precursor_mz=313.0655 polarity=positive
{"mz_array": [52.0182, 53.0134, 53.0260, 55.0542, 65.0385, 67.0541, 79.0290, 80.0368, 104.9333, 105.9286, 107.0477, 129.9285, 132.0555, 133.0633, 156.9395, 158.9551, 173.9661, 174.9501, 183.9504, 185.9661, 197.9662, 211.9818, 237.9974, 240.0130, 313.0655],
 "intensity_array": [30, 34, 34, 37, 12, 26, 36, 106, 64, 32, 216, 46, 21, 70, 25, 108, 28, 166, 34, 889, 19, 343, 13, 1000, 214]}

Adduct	[M+H]+
Formula	C12H17BrN4O
Fragments	240.0130 C9H11BrN3+, 211.9818 C7H7BrN3+, 185.9661 C5H5BrN3+, 158.9551 C4H4BrN2+, 107.0477 C5H5N3+
Smiles	CC(=O)N(C)C1CCN(c2ncc(Br)cn2)CC1
Instrument	Orbitrap ID-X, MSn scans merged into one pseudo-MS2
Collision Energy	stepped or merged NCE 20/30/40/60
